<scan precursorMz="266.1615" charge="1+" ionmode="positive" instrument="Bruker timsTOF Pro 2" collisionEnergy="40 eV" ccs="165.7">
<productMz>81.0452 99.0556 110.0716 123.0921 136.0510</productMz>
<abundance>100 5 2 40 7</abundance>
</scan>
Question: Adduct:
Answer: [M+H]+
Question: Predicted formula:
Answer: C12H19N5O2
Question: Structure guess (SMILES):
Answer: CC(C)n1ccc(CNC(=O)C2CN(C)C(=O)N2)n1
